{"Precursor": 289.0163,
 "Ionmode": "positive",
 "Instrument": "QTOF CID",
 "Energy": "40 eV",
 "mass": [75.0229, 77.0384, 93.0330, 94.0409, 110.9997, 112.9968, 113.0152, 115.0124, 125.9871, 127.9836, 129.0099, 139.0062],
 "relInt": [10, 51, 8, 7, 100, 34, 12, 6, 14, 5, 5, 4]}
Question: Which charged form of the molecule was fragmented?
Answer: [M+H]+
Question: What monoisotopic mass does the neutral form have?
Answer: 288.0084
Question: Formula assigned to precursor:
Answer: C9H10ClN4O3S+
Question: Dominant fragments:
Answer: 113.0152 C6H6Cl+, 110.9997 C6H4Cl+, 93.0330 C6H5O+, 77.0384 C6H5+, 75.0229 C6H3+
Question: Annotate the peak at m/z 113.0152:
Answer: C6H6Cl+
Question: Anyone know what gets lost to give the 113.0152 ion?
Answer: C3H4N4O3S
Question: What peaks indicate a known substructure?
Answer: 77.0384 = phenyl
Question: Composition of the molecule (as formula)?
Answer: C9H9ClN4O3S
Question: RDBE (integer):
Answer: 7
Question: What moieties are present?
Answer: methoxy, aniline nitrogen, sulfonamide, benzene ring, aryl chloride
Question: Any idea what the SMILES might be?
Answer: COc1ccc(Cl)cc1S(=O)(=O)Nc1nc[nH]n1
